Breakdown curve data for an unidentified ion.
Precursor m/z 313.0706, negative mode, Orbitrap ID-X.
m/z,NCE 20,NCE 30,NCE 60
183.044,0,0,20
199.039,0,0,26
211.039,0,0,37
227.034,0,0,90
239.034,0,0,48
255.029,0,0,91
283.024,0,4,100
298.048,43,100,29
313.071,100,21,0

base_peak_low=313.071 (C17H13O6-); base_peak_high=283.024 (C15H7O6-)
adduct	[M-H]-
fragments	298.048 C16H10O6-; 283.024 C15H7O6-; 255.029 C14H7O5-; 239.034 C14H7O4-
formula	C17H14O6
class	Phenylpropanoids and polyketides / Isoflavonoids
np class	Shikimates and Phenylpropanoids > Isoflavonoids > Isoflavones
name	Irisolidone
smiles	COc1ccc(-c2coc3cc(O)c(OC)c(O)c3c2=O)cc1
reported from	Pueraria montana, Iris tingitana, Wisteria brachybotrys, among others
